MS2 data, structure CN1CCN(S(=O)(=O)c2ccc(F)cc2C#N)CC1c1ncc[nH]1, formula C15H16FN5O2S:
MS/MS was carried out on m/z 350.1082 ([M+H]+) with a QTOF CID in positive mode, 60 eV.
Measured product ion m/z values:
mass: 202.0785,186.0590,176.0745,175.0667,146.0412,134.0410,122.0720,97.0769,96.0687,83.0603,82.0529,81.0450,70.0657,69.0451,68.0497
Abund: 2,3,2,3,3,9,3,100,9,8,18,4,4,35,3
label: -,-,-,-,-,-,-,C5H9N2+,-,C4H7N2+,C4H6N2+,C4H5N2+,C4H8N+,C3H5N2+,C4H6N+
